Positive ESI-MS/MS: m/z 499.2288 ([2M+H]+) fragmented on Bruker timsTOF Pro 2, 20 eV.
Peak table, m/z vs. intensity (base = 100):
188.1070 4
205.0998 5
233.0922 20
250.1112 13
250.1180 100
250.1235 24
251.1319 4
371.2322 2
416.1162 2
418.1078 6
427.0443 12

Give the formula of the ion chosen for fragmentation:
C24H31N6O6+
Product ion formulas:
250.1180 C12H16N3O3+; 233.0922 C12H13N2O3+
Elemental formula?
C12H15N3O3
SMILES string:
O=C(c1cc(C)nc(O)c1)N1CCCC1C(N)=O
Compound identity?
(2S)-1-(2-hydroxy-6-methylpyridine-4-carbonyl)pyrrolidine-2-carboxamide
